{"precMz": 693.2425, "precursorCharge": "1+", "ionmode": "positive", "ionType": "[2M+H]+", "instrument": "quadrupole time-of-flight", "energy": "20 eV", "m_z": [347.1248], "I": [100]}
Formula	C18H14N6O2
Precursor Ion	C36H29N12O4+
